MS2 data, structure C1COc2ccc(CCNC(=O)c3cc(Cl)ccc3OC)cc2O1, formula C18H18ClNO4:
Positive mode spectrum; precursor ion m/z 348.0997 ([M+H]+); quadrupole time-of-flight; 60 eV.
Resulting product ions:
Ion m/z | height | assignment
169.0058 | 69 | C8H6ClO2+
163.0763 | 15 | C10H11O2+
153.9823 | 31 | C7H3ClO2+
125.9873 | 100 | C6H3ClO+
119.0498 | 12 | C8H7O+
111.0004 | 77 | C6H4Cl+
91.0548 | 54 | C7H7+
77.0392 | 13 | C6H5+
Collision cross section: 176.0
